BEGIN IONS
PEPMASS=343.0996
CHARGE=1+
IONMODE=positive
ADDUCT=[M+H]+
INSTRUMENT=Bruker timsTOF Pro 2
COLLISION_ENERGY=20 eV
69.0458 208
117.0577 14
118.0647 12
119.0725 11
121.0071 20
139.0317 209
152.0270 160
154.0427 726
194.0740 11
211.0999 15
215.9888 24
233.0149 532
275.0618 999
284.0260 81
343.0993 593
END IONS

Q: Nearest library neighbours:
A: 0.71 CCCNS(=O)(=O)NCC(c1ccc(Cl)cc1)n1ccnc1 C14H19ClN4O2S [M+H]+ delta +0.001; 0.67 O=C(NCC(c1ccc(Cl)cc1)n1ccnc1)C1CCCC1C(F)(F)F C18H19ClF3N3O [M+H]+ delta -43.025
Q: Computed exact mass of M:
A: 342.0917
Q: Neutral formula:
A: C14H19ClN4O2S
Q: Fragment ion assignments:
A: 284.0260 C11H11ClN3O2S+; 275.0618 C11H16ClN2O2S+; 233.0149 C8H10ClN2O2S+; 69.0458 C3H5N2+
Q: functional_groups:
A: sulfonamide, benzene ring, imidazole, aryl chloride
Q: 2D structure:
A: C(NS(=O)(=O)NC(C)C)C(c1ccc(Cl)cc1)n1ccnc1
